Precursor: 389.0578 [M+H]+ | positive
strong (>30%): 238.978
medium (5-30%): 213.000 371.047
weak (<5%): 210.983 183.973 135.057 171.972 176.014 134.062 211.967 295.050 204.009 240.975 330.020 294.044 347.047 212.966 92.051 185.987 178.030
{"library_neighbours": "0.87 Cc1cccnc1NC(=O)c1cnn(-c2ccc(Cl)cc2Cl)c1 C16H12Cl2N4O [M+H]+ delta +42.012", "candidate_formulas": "C15H17ClN2O6S (+2.4 ppm), C18H14Cl2N4O2 (+2.9 ppm), C10H15ClF2N6O4S (-6.9 ppm), C14H14F2N4O3S2 (+7.7 ppm), C19H15ClFN2O2P (-9.9 ppm); 231 CHNOPSFCl formulas within 10 ppm", "formula": "C18H14Cl2N4O2", "fragments": "371.047 C18H13Cl2N4O+, 238.978 C10H5Cl2N2O+, 213.000 C9H7Cl2N2+, 210.983 C9H5Cl2N2+", "name": "1-(2,4-dichlorophenyl)-N-(3-acetamidophenyl)-1H-pyrazole-4-carboxamide", "smiles": "CC(=O)Nc1cccc(NC(=O)c2cnn(-c3ccc(Cl)cc3Cl)c2)c1", "instrument": "Bruker timsTOF Pro 2", "collision_energy": "40 eV", "ccs": "205.0"}
